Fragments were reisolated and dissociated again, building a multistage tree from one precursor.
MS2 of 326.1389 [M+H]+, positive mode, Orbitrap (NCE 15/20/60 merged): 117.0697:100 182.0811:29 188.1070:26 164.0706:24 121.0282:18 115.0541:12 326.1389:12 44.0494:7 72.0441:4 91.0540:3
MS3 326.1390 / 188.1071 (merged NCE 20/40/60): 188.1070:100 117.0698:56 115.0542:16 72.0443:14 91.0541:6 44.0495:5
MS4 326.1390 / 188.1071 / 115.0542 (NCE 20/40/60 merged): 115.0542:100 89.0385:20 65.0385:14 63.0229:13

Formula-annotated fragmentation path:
C19H20NO4+, minus C7H6O3 gives C12H14NO+, minus C3H7NO gives C9H7+
FORMULA	C19H19NO4
SMILES	O=C(O)c1ccc(OCCNC(=O)C2CCc3ccccc32)cc1
